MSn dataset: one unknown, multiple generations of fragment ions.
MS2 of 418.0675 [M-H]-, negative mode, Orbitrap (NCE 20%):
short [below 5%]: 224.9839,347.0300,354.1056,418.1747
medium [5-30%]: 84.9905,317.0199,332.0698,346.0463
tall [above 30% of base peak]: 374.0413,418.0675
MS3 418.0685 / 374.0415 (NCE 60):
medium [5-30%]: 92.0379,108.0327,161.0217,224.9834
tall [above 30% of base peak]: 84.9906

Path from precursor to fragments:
C16H15F3N3O5S-, minus C2H4O gives C14H11F3N3O4S-
Formula: C16H16F3N3O5S
Smiles: CC(O)CNC(=O)c1ncc(S(=O)(=O)c2ccc(OC(F)(F)F)cc2)cc1N
